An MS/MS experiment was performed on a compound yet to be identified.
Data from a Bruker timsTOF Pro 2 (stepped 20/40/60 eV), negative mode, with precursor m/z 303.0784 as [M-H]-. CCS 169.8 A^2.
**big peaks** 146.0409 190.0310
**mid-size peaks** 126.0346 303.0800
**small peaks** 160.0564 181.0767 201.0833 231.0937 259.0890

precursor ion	C15H12FN2O4-
formula	C15H13FN2O4
smiles	O=C(O)C1COCCN1C(=O)c1cc(F)cc2cccnc12
